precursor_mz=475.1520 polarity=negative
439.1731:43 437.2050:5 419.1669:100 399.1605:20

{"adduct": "[M+Cl]-", "formula": "C24H23F3N4O", "fragments": "439.1731 C24H22F3N4O-; 419.1669 C24H21F2N4O-", "rdbe": "14", "groups": "amide; benzene ring; pyridine; pyrrolidine; aryl fluoride", "smiles": "CC(C)c1ccc(NC(=O)c2c(-c3cc(F)ccc3F)ccnc2N2CCC(F)C2)cn1", "name": "Nav1.1 activator 1", "instrument": "Orbitrap ID-X", "collision_energy": "NCE 15%"}
